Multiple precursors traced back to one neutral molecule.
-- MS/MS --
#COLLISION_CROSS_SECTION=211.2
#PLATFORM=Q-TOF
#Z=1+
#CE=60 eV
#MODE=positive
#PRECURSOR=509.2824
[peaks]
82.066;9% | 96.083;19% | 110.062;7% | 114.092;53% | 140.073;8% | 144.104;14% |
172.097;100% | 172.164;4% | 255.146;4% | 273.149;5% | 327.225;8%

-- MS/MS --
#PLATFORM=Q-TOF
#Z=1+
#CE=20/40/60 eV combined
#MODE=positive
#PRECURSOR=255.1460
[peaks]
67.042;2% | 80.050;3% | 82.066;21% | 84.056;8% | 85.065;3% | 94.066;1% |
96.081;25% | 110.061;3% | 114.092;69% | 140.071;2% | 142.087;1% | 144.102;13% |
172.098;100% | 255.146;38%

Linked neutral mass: 254.1376 from 509.2824 as [2M+H]+; 254.1387 from 255.1460 as [M+H]+
1. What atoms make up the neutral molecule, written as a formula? C11H18N4O3
2. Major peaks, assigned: from the [2M+H]+ precursor, 144.104 C7H14NO2+, 140.073 C7H10NO2+, 114.092 C6H12NO+, 96.083 C6H10N+, 82.066 C5H8N+
3. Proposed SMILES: COCC1(C(=O)O)CCCN1Cc1cnnn1C
